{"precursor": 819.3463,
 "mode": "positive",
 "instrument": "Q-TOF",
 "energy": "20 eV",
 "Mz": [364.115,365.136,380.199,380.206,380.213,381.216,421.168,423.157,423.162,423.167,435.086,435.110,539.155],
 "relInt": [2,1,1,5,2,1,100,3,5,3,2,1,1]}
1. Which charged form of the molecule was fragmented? [2M+Na]+
2. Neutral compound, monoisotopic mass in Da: 398.1776
3. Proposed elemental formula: C21H26N4O2S
4. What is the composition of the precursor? C42H52N8NaO4S2+
